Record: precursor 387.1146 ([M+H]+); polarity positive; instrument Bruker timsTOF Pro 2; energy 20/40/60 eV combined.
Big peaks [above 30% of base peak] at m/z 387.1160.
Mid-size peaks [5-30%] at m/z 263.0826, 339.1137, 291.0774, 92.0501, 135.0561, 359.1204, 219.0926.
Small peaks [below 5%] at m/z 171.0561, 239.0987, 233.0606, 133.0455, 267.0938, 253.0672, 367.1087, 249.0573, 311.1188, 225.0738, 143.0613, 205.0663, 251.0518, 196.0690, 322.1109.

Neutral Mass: 386.1067
Precursor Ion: C23H16FN2O3+
Formula: C23H15FN2O3
Groups: lactam, benzene ring, pyridine, aryl fluoride
Smiles: Cc1ccnc(N2C(=O)c3oc4ccccc4c(=O)c3C2c2ccccc2F)c1
